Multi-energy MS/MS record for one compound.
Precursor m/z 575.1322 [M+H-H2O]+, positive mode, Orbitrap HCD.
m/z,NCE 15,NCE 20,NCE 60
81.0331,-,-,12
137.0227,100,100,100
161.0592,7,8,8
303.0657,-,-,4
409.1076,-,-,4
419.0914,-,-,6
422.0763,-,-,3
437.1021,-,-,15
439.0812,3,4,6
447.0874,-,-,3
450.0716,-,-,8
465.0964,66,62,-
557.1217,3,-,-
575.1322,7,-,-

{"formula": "C34H24O10", "smiles": "CC12CC(c3ccc(O)cc3O1)C13OC1(c1ccc(O)cc1O)Oc1cc(-c4cc5ccc(O)cc5o4)cc(O)c1C3C2=O", "name": "Mulberrofuran q", "main_genus": "Morus"}
